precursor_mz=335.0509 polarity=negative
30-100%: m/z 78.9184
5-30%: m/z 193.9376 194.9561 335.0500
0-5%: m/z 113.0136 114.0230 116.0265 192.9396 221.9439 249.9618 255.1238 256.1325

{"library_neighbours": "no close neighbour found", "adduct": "[M-H]-", "formula": "C14H17BrN4O", "smiles": "CC1CN(C(=O)c2n[nH]c3ccc(Br)cc23)CC(C)N1", "instrument": "Bruker timsTOF Pro 2", "collision_energy": "60 eV", "ccs": "173.1"}
